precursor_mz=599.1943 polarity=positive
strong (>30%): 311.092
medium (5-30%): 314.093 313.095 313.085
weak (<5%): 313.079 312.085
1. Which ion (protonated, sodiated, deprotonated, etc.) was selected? [2M+Na]+
2. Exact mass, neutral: 288.1029
3. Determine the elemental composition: C16H17ClN2O
4. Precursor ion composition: C32H34Cl2N4NaO2+
5. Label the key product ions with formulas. 311.092 C16H17ClN2NaO+
6. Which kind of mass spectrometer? Bruker timsTOF Pro 2
7. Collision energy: 20 eV
8. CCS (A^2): 234.5
